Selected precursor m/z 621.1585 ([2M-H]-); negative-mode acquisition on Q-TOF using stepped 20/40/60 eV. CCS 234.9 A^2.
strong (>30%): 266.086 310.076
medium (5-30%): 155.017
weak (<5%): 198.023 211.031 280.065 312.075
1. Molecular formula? C14H17NO5S
2. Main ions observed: 310.076 C14H16NO5S-, 266.086 C13H16NO3S-, 155.017 C7H7O2S-
3. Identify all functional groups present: carboxylic acid; amide; sulfone; benzene ring; pyrrolidine
4. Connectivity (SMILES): CC1(C(=O)O)CCN(C(=O)c2ccc(S(C)(=O)=O)cc2)C1
